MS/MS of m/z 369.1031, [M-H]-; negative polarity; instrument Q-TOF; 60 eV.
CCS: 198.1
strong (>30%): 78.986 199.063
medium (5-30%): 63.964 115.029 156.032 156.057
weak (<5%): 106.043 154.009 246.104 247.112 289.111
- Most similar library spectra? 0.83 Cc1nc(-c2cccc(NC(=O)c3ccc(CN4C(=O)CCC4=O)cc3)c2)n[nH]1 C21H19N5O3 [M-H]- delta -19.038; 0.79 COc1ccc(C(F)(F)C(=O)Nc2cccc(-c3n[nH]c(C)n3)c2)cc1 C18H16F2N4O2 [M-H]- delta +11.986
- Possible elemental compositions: C18H18N4O3S (+1.1 ppm), C14H23FO8S (+1.6 ppm), C17H17F3N2O4 (-9.9 ppm); 124 CHNOPSFCl formulas within 10 ppm
- Which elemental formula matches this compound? C18H18N4O3S
- Substructures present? amide; sulfone; benzene ring
- Name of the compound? 5-methanesulfonyl-2-methyl-N-[3-(5-methyl-1H-1,2,4-triazol-3-yl)phenyl]benzamide
- Structure, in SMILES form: Cc1nc(-c2cccc(NC(=O)c3cc(S(C)(=O)=O)ccc3C)c2)n[nH]1
